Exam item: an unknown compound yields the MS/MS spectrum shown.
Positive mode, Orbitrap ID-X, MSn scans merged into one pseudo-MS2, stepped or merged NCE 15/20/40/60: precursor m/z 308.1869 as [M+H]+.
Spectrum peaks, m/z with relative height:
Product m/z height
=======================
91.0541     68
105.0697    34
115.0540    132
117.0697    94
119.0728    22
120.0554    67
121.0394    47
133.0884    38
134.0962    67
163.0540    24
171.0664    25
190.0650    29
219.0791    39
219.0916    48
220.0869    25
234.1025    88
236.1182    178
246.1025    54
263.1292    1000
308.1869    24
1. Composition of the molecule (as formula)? C18H21N5
2. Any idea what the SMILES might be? n1cccc2c(NCC(c3ccc(C)cc3)N(C)C)ncnc12
